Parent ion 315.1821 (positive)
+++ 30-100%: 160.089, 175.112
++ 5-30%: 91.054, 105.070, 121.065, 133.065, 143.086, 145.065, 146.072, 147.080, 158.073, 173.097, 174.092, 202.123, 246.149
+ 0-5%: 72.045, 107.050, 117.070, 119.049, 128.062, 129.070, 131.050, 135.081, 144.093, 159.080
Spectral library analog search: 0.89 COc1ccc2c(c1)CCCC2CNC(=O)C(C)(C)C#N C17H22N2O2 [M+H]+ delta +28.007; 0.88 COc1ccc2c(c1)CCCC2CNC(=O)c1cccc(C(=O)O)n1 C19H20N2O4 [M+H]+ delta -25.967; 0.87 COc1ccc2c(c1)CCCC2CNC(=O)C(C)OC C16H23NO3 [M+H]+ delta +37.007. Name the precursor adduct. [M+H]+. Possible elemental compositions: C8H24FN8O2P (+1.4 ppm), C17H22N4O2 (+1.7 ppm), C13H28ClFN2O3 (-7.7 ppm), C10H27FN6S2 (+8.1 ppm); 28 CHNOPSFCl formulas within 10 ppm. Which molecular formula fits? C17H22N4O2. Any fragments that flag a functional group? 91.054 = benzyl/tropylium. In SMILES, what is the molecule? COc1ccc2c(c1)CC(C)N(C(=O)CCn1ccnn1)C2C. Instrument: Bruker timsTOF Pro 2. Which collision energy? 40 eV. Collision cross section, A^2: 177.2.
